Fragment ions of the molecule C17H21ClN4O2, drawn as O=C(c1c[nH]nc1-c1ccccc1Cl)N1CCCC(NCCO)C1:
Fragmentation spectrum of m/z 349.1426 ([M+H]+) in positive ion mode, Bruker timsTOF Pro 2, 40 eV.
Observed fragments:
84.082 192 C5H10N+
178.006 50
205.017 999 C10H6ClN2O+
288.091 32 C15H15ClN3O+
Ion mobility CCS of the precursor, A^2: 177.2
